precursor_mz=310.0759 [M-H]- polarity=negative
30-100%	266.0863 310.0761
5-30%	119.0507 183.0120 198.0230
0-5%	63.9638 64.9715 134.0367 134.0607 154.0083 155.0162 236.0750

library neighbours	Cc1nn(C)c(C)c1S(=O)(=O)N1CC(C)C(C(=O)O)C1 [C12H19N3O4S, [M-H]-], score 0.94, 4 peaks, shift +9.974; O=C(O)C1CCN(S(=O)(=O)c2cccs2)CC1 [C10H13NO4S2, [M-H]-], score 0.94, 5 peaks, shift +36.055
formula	C14H17NO5S
fragments	266.0863 C13H16NO3S-, 183.0120 C8H7O3S-, 119.0507 C8H7O-
neutral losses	CO2 (carbon dioxide) to 266.0863
smiles	O=C(O)C1CCCN(S(=O)(=O)c2cccc3c2OCC3)C1
instrument	Bruker timsTOF Pro 2
collision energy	20/40/60 eV combined
ccs	163.2
